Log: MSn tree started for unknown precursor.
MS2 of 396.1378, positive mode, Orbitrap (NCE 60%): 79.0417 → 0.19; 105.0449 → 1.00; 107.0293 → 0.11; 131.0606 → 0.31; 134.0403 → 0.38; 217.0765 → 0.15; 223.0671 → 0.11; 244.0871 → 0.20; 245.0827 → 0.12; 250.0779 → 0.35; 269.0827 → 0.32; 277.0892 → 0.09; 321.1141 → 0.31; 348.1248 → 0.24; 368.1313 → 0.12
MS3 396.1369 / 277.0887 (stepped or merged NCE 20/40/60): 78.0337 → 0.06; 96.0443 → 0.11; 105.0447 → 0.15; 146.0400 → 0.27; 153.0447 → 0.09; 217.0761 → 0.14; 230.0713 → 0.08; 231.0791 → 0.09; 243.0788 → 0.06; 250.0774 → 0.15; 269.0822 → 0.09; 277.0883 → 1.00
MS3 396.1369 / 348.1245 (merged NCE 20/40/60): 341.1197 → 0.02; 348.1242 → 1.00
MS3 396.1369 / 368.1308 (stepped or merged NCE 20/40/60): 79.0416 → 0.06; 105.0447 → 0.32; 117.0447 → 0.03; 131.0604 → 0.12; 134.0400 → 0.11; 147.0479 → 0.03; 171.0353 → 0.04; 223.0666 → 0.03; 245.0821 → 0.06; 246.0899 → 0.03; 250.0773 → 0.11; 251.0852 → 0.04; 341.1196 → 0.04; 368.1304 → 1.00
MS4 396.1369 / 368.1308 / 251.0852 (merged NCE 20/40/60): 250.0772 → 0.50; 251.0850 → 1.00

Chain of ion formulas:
C22H15FN7+, minus FHN2 gives C22H14N5+
C22H15FN7+, minus N2 gives C22H15FN5+
1. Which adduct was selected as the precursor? [M+H]+
2. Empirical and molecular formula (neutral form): C22H14FN7
3. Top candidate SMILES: Fc1ccccc1-c1nc(-c2cccnc2)ncc1-c1nnnn1-c1ccccc1
